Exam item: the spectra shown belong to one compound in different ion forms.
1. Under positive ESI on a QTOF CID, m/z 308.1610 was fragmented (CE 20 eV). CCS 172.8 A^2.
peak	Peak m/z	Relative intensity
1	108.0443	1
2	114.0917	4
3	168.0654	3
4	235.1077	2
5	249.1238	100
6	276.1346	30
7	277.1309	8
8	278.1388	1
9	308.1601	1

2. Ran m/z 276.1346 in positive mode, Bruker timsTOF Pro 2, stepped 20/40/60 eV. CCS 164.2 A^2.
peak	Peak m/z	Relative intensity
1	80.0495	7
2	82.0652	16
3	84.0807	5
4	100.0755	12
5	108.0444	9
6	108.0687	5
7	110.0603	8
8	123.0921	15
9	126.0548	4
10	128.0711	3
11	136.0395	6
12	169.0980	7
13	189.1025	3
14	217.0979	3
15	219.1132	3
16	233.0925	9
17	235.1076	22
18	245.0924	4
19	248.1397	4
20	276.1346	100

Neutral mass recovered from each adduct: 307.1537 from 308.1610 as [M+H]+, 307.1535 from 276.1346 as [M+H-CH3OH]+.
What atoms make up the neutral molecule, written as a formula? C15H21N3O4
Main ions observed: from the [M+H-CH3OH]+ precursor, 235.1076 C12H15N2O3+, 233.0925 C12H13N2O3+, 123.0921 C7H11N2+, 100.0755 C5H10NO+, 82.0652 C5H8N+
Annotated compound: 1-(3-cyclopropyl-1,2-oxazole-5-carbonyl)-2-(methoxymethyl)-N-methylpyrrolidine-2-carboxamide
SMILES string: CNC(=O)C1(COC)CCCN1C(=O)c1cc(C2CC2)no1
